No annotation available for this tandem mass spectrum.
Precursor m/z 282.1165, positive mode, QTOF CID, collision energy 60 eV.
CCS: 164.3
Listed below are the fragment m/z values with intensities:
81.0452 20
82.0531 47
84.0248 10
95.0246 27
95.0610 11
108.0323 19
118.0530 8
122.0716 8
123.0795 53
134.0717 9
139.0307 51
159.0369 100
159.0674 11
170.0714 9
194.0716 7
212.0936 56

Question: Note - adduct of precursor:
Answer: [M+H]+
Question: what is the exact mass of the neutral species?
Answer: 281.1088
Question: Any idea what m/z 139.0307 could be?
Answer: C6H4FN2O+
Question: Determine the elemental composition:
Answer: C12H13F2N5O
Question: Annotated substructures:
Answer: amide; pyrazole; pyrimidine
Question: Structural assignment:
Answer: Cc1nccc(CNC(=O)c2ccn(CC(F)F)n2)n1
